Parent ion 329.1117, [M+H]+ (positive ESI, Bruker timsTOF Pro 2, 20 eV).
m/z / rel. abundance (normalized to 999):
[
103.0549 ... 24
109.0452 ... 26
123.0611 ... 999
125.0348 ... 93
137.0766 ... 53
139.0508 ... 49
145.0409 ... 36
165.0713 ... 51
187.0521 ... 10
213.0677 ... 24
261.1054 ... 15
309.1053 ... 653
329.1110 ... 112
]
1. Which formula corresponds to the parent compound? C15H15F3N2O3
2. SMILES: FC(F)Oc1noc(C)c1NC(=O)CC(C)c1ccccc1F
